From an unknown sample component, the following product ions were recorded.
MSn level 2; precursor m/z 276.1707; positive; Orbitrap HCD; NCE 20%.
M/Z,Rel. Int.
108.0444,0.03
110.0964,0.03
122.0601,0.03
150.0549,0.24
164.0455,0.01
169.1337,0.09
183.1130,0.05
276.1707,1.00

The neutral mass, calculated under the [M+H]+ assumption, is 276.1707 - 1.0073 = 275.1634 Da.
5 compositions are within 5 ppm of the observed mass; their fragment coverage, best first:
C15H21N3O2 +0.2 ppm, 100%
C12H22FN3O3 -4.0 ppm, 35%
C8H21N9S -2.3 ppm, 6%
C10H22ClN7 +3.3 ppm, 6%
C10H21F4N3O +4.9 ppm, 0%
The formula C15H21N3O2 best accounts for the observed fragments, at +0.2 ppm and RDBE 7.
Fragment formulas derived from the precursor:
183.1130 C9H15N2O2+, loss of C6H7N
169.1337 C9H17N2O+, loss of C6H5NO
150.0549 C8H8NO2+, loss of C7H14N2
122.0601 C7H8NO+, loss of C8H14N2O
110.0964 C7H12N+, loss of C8H10N2O2
108.0444 C6H6NO+, loss of C9H16N2O
The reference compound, O=C(COCc1ccccn1)NC12CCCC1NCC2, has the formula C15H21N3O2.
